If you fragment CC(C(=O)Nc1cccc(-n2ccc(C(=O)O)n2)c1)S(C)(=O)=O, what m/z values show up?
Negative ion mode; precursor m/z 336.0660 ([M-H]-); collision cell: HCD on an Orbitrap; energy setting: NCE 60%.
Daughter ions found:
41.998;9 50.003;23 63.962;39 65.014;2 67.030;4 78.985;100 79.957;4 91.993;6 107.017;28 107.061;2 130.053;3 133.040;75 156.056;4 157.040;15 158.072;4 171.056;2 184.051;30 197.059;8 212.082;7
